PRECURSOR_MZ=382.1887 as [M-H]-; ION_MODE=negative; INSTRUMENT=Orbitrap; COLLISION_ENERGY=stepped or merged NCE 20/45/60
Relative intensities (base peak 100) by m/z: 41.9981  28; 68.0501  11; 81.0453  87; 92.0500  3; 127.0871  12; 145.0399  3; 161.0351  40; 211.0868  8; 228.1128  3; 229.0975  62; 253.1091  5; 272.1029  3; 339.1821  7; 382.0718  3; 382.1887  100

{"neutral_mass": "383.1957", "precursor_ion": "C20H24N5O3-", "neutral_losses": "CHNO (isocyanic acid) to 339.1821", "formula": "C20H25N5O3", "rdbe": "11", "smiles": "Cc1cc(C(=O)Nc2ccccc2C(=O)N2CCC(C(N)=O)CC2)n(CC)n1"}
